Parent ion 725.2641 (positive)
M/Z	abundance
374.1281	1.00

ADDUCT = [2M+Na]+
NEUTRAL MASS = 351.1383
FORMULA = C20H18FN3O2
INSTRUMENT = Bruker timsTOF Pro 2
COLLISION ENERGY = 40 eV
CCS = 246.6
